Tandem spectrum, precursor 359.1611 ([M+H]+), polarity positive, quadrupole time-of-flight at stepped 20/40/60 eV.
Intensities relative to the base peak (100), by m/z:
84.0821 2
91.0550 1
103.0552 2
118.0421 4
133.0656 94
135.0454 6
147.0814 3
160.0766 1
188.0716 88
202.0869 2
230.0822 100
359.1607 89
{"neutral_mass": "358.1529", "candidate_formulas": "C15H29F2O3PS (-1.4 ppm), C19H22N2O5 (+2.7 ppm), C14H26Cl2F2N4 (+10.0 ppm); 72 CHNOPSFCl formulas within 10 ppm", "formula": "C19H22N2O5", "fragments": "230.0822 C13H12NO3+, 188.0716 C11H10NO2+, 135.0454 C8H7O2+", "smiles": "COc1ccc(-c2cnc(CCC(=O)N3CCC(C)(C(=O)O)C3)o2)cc1"}
